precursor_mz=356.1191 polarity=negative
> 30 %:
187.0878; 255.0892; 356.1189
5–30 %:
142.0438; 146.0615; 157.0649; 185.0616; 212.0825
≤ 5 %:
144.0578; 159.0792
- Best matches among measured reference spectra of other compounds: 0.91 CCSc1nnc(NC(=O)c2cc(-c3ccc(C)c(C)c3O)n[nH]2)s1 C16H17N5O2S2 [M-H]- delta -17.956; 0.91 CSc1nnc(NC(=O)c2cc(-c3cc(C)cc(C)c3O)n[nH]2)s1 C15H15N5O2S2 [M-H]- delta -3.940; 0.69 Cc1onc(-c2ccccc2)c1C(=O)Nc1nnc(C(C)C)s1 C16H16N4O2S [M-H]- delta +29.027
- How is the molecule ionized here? [M-H]-
- Candidate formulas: C17H19N5O2S (+1.2 ppm), C12H14F3N9O (-2.7 ppm), C24H20ClN (-5.7 ppm), C12H22F6NO2P (-8.0 ppm), C10H20FN5O8 (-9.0 ppm); 76 CHNOPSFCl formulas within 10 ppm
- Give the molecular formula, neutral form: C17H19N5O2S
- Structure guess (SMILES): Cc1ccc(-c2cc(C(=O)Nc3nnc(C(C)C)s3)[nH]n2)c(O)c1C
- MS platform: Bruker timsTOF Pro 2
- Which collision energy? 20/40/60 eV combined
- Collision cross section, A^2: 192.1
